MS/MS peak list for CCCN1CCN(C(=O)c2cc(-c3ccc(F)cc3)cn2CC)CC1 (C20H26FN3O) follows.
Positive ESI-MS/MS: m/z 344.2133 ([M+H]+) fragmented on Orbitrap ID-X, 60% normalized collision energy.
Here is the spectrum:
{"moz": [216.082, 188.087, 160.056, 161.076, 188.051, 146.053, 171.061, 133.045, 198.072, 173.064, 186.071, 168.081, 147.060, 159.060, 187.079, 167.073],
 "int": [100.0, 30.5, 10.5, 10.3, 10.2, 9.0, 7.5, 6.2, 5.3, 3.5, 3.3, 3.0, 2.4, 2.2, 2.2, 2.0]}
